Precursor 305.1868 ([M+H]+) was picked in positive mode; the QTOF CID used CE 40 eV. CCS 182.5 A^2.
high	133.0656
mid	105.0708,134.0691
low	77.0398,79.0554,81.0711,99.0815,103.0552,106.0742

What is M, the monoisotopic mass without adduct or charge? 304.1787. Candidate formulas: C17H24N2O3 (+2.7 ppm), C12H25ClN6O (+5.5 ppm), C12H24F4N2O2 (+7.0 ppm), C17H27ClF2 (+8.5 ppm), C12H22F2N6O (-9.2 ppm); 16 CHNOPSFCl formulas within 10 ppm. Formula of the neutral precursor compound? C17H24N2O3. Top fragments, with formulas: 133.0656 C9H9O+, 105.0708 C8H9+. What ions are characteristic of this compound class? 77.0398 = phenyl. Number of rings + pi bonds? 7. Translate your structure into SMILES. Cc1cc(C)cc(C(=O)NCC(=O)NC2(C)CCOCC2)c1.
